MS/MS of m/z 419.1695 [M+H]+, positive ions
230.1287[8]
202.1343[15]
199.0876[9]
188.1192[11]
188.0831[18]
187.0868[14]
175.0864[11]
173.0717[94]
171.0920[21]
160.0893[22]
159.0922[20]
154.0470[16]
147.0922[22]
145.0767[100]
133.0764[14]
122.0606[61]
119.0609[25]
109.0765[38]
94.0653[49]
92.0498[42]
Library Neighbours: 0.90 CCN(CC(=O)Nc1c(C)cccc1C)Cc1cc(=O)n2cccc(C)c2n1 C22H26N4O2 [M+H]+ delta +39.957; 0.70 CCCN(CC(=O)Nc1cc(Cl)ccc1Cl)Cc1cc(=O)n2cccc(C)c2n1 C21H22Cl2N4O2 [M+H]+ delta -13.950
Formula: C21H21F3N4O2
Fragments: 202.1343 C12H16N3+; 171.0920 C11H11N2+; 159.0922 C10H11N2+; 147.0922 C9H11N2+; 122.0606 C7H8NO+; 119.0609 C7H7N2+; 94.0653 C6H8N+; 92.0498 C6H6N+
Name: 2-[ethyl({7-methyl-4-oxo-4H-pyrido[1,2-a]pyrimidin-2-yl}methyl)amino]-N-[2-(trifluoromethyl)phenyl]acetamide
Smiles: CCN(CC(=O)Nc1ccccc1C(F)(F)F)Cc1cc(=O)n2cc(C)ccc2n1
Instrument: Bruker timsTOF Pro 2
Collision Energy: 60 eV
Ccs: 196.4
